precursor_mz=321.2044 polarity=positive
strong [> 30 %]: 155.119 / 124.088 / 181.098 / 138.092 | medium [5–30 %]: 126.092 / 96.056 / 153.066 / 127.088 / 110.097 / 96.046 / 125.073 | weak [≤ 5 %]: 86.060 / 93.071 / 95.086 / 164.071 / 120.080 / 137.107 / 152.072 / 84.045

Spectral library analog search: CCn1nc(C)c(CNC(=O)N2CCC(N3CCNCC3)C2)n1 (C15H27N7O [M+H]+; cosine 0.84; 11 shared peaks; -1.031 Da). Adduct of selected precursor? [M+H]+. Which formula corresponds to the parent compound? C15H24N6O2. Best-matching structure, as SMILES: CCn1nc(C)c(CNC(=O)N2CCC(N3CCCC3=O)C2)n1. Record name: N-[(2-ethyl-5-methyl-2H-1,2,3-triazol-4-yl)methyl]-2-oxo-[1,3'-bipyrrolidine]-1'-carboxamide. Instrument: Bruker timsTOF Pro 2. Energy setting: 40 eV. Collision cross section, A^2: 248.3.
